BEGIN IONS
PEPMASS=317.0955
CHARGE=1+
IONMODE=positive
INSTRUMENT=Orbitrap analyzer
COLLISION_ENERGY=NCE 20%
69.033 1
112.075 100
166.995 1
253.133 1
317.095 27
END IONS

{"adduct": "[M+H]+", "formula": "C16H16N2O3S", "smiles": "O=C1CCCN1CCN1c2cccc3cccc(c23)S1(=O)=O"}
